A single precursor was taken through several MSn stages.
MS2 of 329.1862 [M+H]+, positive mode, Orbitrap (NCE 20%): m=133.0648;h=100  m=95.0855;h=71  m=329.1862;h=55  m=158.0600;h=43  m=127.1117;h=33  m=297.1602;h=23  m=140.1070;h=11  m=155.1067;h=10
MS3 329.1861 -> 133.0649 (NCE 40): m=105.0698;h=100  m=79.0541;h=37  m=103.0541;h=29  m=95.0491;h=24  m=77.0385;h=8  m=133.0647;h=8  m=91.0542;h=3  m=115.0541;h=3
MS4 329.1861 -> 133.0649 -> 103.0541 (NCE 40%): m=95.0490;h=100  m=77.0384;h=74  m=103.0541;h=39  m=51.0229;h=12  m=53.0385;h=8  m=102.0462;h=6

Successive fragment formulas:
C19H25N2O3+ -(C10H16N2O2)-> C9H9O+ -(CH2O)-> C8H7+
1. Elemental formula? C19H24N2O3
2. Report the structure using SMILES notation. O(C)CCC1(c2nc(C3CCOc4ccccc43)no2)CCCC1
